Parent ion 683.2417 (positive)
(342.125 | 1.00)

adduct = [2M+H]+
formula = C18H16FN3O3
fragments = 342.125 C18H17FN3O3+
rdbe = 12
instrument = Bruker timsTOF Pro 2
collision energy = 20 eV
ccs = 244.6
